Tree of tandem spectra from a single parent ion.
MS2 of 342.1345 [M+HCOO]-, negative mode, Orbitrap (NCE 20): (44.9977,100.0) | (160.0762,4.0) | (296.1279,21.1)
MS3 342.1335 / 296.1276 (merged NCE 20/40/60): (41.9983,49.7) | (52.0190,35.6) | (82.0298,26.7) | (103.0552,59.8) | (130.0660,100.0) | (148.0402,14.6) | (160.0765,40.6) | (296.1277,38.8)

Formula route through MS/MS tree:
C19H20NO5-, minus CH2O2 gives C18H18NO3-
1. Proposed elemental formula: C18H19NO3
2. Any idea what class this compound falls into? Cinnamic acid amides
3. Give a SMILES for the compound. COc1ccc(C(O)CNC(=O)C=Cc2ccccc2)cc1
4. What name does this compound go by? (-)-aegeline
5. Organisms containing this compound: Aegle marmelos, Zanthoxylum coriaceum, Zanthoxylum acuminatum
